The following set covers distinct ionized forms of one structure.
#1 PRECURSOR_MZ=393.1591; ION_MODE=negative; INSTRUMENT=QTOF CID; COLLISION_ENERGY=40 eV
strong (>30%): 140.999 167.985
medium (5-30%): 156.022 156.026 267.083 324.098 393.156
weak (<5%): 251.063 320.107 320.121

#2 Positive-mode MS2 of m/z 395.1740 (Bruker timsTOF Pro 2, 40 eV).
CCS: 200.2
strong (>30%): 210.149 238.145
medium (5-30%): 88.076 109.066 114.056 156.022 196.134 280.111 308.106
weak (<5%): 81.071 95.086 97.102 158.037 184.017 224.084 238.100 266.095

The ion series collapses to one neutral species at 394.1664 from 393.1591 as [M-H]-; 394.1667 from 395.1740 as [M+H]+.
FORMULA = C20H27ClN2O4
FRAGMENTS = from the [M-H]- precursor, 324.098 C16H19ClNO4-; 167.985 C7H3ClNO2-; 156.022 C7H7ClNO-
SMILES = COc1ccc(NC(=O)CC2(CC(=O)N3CCOCC3)CCCC2)cc1Cl
